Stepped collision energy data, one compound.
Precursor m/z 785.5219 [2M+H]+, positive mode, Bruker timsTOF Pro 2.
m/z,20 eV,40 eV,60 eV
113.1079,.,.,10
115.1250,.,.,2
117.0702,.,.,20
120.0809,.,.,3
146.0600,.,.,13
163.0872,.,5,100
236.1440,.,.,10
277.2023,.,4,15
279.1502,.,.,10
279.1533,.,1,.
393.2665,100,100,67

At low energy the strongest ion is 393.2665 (C24H33N4O+), but at high energy 163.0872 (C9H11N2O+) outgrows it.
1. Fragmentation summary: 393.2665 C24H33N4O+; 277.2023 C15H25N4O+; 163.0872 C9H11N2O+; 146.0600 C9H8NO+; 117.0702 C9H9+; 113.1079 C6H13N2+
2. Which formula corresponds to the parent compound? C24H32N4O
3. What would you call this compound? 3-(2,3-dihydro-1H-inden-1-yl)-1-({4-[(4-ethylpiperazin-1-yl)methyl]phenyl}methyl)urea
4. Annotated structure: C(C)N1CCN(Cc2ccc(CNC(=O)NC3CCc4ccccc43)cc2)CC1
